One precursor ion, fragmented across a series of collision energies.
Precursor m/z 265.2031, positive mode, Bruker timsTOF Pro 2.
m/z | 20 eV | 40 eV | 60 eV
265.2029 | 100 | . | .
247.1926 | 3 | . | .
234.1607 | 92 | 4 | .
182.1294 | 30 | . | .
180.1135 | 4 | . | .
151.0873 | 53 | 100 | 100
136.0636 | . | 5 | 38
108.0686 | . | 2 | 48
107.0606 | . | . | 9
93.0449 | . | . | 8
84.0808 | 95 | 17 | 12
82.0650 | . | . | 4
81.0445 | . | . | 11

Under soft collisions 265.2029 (C14H25N4O+) leads; under hard collisions 151.0873 (C8H11N2O+) leads.
Q: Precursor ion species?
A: [M+H]+
Q: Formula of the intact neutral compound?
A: C14H24N4O
Q: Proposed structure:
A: CNC1CCCN(C(=O)c2cc(C(C)C)n(C)n2)C1
